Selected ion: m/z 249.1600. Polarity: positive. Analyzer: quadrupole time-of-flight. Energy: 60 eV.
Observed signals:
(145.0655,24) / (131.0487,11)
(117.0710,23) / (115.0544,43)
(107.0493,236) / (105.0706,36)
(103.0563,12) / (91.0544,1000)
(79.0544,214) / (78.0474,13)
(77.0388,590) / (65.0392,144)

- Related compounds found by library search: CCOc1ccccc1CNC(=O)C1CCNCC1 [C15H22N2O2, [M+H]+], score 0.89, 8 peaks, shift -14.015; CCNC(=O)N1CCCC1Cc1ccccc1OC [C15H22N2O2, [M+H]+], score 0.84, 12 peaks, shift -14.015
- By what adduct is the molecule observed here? [M+H]+
- What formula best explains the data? C14H20N2O2
- Label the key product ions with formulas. 107.0493 C7H7O+; 91.0544 C7H7+; 79.0544 C6H7+; 77.0388 C6H5+; 65.0392 C5H5+
- Telltale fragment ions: 91.0544 = benzyl/tropylium; 77.0388 = phenyl
- Enter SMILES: C=C(C)CNC(=O)NCc1ccccc1OCC
